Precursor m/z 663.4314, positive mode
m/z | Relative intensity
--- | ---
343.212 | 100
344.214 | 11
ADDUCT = [2M+Na]+
NEUTRAL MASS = 320.2212
FORMULA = C17H28N4O2
RDBE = 6
INSTRUMENT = Bruker timsTOF Pro 2
COLLISION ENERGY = 40 eV
CCS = 248.7
